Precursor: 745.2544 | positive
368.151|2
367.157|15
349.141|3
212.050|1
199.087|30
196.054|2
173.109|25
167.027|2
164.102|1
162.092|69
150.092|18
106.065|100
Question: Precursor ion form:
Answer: [2M+H]+
Question: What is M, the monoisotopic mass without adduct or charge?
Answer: 372.1241
Question: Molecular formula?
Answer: C20H21ClN2O3
Question: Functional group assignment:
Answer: amide, benzene ring, aryl chloride
Question: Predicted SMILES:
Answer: CCNC(=O)c1ccc(CNC(=O)Cc2cc(Cl)cc3c2OCC3)cc1
Question: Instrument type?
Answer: Bruker timsTOF Pro 2
Question: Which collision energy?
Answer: 60 eV
Question: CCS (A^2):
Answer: 259.8
